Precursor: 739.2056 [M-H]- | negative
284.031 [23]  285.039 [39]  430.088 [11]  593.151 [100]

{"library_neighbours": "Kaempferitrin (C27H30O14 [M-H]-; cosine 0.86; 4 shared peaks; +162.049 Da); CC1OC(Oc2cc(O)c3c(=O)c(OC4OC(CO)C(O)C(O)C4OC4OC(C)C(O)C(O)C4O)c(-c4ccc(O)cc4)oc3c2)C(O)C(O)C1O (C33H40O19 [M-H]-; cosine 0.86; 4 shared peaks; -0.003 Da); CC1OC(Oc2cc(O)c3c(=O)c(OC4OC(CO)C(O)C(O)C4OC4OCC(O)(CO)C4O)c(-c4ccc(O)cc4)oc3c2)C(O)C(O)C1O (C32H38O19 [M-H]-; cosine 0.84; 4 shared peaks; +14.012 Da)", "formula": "C33H40O19", "class": "Phenylpropanoids and polyketides / Flavonoids", "name": "Robinin", "smiles": "CC1OC(OCC2OC(Oc3c(-c4ccc(O)cc4)oc4cc(OC5OC(C)C(O)C(O)C5O)cc(O)c4c3=O)C(O)C(O)C2O)C(O)C(O)C1O", "reported_from": "Melilotus officinalis, Phaseolus vulgaris, Oxytropis muricata, Melilotus albus, among others", "instrument": "Orbitrap ID-X", "collision_energy": "30% (normalized)"}
